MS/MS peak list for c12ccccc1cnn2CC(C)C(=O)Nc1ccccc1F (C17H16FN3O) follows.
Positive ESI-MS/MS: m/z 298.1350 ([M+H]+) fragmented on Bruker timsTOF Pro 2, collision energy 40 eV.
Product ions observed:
[69.0343,7] "C4H5O+";[77.0392,4];[103.0548,13];[104.0515,5];[119.0610,2];[122.0407,3] "C7H5FN+";[131.0608,100] "C8H7N2+";[152.0876,9] "C9H11FN+";[159.0920,2] "C10H11N2+";[162.0717,6] "C10H9FN+";[180.0825,8] "C10H11FNO+";[187.0872,3] "C11H11N2O+"
